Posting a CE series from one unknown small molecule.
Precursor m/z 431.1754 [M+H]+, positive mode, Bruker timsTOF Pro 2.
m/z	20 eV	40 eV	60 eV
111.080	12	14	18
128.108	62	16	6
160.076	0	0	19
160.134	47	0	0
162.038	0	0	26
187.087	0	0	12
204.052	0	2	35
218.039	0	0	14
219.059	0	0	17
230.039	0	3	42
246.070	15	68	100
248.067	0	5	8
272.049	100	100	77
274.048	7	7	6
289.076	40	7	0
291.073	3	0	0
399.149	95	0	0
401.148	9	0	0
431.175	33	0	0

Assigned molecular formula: C21H26N4O4S. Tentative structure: COC1(C(C)NC(=O)Nc2nc(-c3ccc4c(c3)CCC(=O)N4)cs2)CCOCC1.
